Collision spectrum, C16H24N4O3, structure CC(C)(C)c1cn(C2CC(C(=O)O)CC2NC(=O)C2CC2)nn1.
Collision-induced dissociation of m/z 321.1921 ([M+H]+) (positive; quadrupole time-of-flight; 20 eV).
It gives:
128.071   32 [C6H10NO2+],
207.150   10,
208.137   9,
225.160   21,
253.167   27 [C12H21N4O2+],
275.176   11,
293.187   81,
321.192   100 [C16H25N4O3+]
